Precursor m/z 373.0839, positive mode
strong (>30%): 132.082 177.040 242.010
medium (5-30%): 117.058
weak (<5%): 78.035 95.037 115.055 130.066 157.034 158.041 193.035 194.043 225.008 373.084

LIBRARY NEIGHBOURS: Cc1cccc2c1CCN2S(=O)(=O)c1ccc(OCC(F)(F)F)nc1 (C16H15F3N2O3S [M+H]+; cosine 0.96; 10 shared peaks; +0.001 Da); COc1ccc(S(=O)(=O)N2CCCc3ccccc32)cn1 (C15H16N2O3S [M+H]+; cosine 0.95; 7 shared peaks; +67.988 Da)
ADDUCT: [M+H]+
NEUTRAL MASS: 372.0755
FORMULA: C16H15F3N2O3S
FRAGMENTS: 242.010 C7H7F3NO3S+
SMILES: O=S(=O)(c1ccc(OCC(F)(F)F)nc1)N1CCCc2ccccc21
INSTRUMENT: Bruker timsTOF Pro 2
COLLISION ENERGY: 40 eV
CCS: 178.5
